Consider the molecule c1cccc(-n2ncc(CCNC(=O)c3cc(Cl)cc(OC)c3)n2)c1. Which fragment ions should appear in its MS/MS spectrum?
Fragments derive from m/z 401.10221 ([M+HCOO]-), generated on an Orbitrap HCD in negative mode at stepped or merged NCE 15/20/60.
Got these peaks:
mz,intensity
41.99807,7
44.99785,100
131.06088,2
170.07229,43
184.01729,3
355.09620,83
